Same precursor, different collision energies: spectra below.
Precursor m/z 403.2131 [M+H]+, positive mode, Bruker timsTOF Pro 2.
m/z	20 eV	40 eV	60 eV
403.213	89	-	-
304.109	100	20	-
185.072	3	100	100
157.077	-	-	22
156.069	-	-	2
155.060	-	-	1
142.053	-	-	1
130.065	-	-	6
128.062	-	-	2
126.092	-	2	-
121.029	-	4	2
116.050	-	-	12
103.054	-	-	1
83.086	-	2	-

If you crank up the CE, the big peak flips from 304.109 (C18H14N3O2+) to 185.072 (C11H9N2O+).
Question: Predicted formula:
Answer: C24H26N4O2
Question: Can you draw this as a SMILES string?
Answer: Cc1ccn(-c2ccc(C(=O)Nc3ccc(C(=O)N4CCC(C)CC4)cc3)cc2)n1
